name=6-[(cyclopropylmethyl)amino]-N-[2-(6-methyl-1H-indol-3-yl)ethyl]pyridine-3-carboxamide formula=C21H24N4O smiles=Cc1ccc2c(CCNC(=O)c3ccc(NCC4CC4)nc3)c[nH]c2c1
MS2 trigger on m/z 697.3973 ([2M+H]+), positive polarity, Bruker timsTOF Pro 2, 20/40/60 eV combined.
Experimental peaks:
m/z 121.0397; y 0.09; ion C6H5N2O+
m/z 158.0963; y 0.06; ion C11H12N+
m/z 175.0868; y 0.42; ion C10H11N2O+
m/z 204.1123; y 0.02; ion C11H14N3O+
m/z 349.2027; y 1.00; ion C21H25N4O+
